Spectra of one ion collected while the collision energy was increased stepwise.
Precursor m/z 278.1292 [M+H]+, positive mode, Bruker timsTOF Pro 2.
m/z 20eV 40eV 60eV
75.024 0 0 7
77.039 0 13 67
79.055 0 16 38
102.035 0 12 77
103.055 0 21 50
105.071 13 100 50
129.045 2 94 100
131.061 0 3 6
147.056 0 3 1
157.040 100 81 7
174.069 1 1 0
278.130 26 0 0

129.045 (C8H5N2+) becomes the base peak at high energy, while 157.040 (C9H5N2O+) holds that role at low energy.
What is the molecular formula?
C17H15N3O
Translate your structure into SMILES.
O=C(NCCc1ccccc1)c1ccc2nccnc2c1
